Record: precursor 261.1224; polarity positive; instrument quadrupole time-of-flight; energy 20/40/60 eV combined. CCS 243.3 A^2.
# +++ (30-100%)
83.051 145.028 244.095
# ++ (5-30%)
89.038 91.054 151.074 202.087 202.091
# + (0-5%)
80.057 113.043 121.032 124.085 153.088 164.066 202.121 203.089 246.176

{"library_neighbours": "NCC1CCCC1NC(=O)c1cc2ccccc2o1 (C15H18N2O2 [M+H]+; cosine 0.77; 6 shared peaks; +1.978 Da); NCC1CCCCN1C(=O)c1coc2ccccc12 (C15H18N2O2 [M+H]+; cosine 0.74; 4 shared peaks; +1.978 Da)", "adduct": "[M+H]+", "formula": "C14H16N2O3", "precursor_ion": "C14H17N2O3+", "groups": "amide; benzene ring; furan", "smiles": "CC(C)(CC(N)=O)NC(=O)c1coc2ccccc12"}
